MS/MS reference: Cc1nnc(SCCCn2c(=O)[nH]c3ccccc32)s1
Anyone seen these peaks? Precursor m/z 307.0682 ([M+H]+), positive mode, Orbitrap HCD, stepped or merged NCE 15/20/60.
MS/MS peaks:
-----
307.069 8 (C13H15N4OS2+)
175.087 100 (C10H11N2O+)
147.055 70 (C8H7N2O+)
119.060 25 (C7H7N2+)
-----
